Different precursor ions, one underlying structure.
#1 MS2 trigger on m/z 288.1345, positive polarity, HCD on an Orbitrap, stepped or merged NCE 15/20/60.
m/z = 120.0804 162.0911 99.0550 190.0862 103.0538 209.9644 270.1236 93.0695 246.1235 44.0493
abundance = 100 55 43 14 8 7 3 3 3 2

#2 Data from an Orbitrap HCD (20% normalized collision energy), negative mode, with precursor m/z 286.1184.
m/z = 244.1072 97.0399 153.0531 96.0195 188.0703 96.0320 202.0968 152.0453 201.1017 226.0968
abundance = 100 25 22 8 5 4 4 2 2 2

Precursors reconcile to 287.1272 from 288.1345 as [M+H]+; 287.1257 from 286.1184 as [M-H]-.
Assigned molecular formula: C15H17N3O3. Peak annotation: from the [M+H]+ precursor, 190.0862 C11H12NO2+; 162.0911 C10H12NO+; 120.0804 C8H10N+; 103.0538 C8H7+; 99.0550 C4H7N2O+. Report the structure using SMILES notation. CC(=O)NC(Cc1ccccc1)C(=O)Nc1cc(C)on1.
